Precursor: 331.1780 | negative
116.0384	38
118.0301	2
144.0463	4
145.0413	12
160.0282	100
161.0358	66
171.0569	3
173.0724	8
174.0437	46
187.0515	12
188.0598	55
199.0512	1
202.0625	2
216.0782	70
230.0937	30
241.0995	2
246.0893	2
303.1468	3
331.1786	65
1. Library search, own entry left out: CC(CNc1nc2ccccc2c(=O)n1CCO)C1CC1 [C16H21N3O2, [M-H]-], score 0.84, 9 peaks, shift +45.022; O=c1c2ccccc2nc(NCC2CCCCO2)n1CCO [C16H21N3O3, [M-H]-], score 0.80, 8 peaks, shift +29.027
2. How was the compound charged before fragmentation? [M-H]-
3. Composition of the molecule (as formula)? C17H24N4O3
4. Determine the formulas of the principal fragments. 216.0782 C11H10N3O2-; 188.0598 C10H8N2O2-; 116.0384 C7H4N2-
5. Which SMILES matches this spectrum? CCN(CC)C(=O)CN(C)c1nc2ccccc2c(=O)n1CCO
6. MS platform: Bruker timsTOF Pro 2
7. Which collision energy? 40 eV
8. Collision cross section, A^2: 174.6
